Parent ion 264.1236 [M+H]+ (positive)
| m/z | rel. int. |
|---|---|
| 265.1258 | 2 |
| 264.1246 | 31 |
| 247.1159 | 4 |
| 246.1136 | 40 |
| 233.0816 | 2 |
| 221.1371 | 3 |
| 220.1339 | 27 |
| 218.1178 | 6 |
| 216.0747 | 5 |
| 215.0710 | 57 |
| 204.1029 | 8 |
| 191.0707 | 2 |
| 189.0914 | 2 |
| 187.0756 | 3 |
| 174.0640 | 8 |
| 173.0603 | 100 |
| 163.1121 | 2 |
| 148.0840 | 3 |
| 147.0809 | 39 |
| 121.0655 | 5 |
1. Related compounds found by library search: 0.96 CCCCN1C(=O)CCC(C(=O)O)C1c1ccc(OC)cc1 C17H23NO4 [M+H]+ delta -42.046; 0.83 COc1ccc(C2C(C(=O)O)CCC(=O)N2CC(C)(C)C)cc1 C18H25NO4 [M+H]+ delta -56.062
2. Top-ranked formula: C14H17NO4
3. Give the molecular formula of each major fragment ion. 246.1136 C14H16NO3+; 215.0710 C13H11O3+; 173.0603 C11H9O2+
4. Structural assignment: C1(=O)CCC(C(=O)O)C(c2ccc(OC)cc2)N1C
5. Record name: 2-(4-methoxyphenyl)-1-methyl-6-oxopiperidine-3-carboxylic acid
6. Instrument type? Bruker timsTOF Pro 2
7. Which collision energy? 20 eV
8. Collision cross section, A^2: 160.9
